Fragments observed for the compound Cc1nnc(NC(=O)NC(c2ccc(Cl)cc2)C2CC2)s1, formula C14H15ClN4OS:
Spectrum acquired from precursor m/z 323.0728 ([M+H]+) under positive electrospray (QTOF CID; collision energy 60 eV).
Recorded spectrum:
S over 30% | 75.0023; 115.0550; 116.0285; 125.0162; 128.0629; 129.0706; 130.0782
M 5 to 30% | 89.0396; 99.0019; 127.0550; 142.0076
W up to 5% | 74.0071
Ion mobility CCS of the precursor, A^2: 178.4
